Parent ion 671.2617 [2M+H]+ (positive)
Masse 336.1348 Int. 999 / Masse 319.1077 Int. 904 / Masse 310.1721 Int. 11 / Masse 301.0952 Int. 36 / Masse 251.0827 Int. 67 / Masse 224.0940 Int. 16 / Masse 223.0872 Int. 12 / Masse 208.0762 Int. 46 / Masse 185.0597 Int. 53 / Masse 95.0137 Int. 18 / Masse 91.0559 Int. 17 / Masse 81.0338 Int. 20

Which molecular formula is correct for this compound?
C19H17N3O3
Deduced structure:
NCc1cccc(C(=O)Nc2ccc(NC(=O)c3ccco3)cc2)c1
Which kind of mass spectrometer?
Bruker timsTOF Pro 2
Collision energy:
20/40/60 eV combined
Collision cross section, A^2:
250.6
